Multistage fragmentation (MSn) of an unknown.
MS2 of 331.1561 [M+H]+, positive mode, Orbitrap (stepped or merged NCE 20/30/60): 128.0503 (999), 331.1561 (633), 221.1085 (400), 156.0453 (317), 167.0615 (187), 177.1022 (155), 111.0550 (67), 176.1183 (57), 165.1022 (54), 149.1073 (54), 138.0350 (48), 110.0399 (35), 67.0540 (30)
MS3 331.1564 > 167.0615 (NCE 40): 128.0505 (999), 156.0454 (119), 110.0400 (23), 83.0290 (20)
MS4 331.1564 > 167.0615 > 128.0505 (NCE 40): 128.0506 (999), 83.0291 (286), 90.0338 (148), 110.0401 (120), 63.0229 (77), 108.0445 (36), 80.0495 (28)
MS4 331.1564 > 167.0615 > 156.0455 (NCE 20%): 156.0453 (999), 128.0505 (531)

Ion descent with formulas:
C17H20FN4O2+ -(C9H12N2O)-> C8H8FN2O+ -(C2HN)-> C6H7FNO+
{"formula": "C17H19FN4O2", "smiles": "c1(C(=O)N2CCC(COc3ccc(C)nn3)C2)cc(C)c(F)cn1"}
